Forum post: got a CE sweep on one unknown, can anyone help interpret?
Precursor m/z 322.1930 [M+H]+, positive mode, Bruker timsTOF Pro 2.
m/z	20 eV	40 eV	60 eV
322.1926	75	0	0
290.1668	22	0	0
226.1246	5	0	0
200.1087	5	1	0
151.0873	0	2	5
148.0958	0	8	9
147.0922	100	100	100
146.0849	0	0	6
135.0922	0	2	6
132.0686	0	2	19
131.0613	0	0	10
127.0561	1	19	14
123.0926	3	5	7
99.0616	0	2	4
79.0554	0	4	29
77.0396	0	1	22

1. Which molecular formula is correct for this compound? C17H24FN3O2
2. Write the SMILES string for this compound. COC1CC(c2nc(C)c(C)[nH]2)N(C(=O)C(F)=C2CCCC2)C1
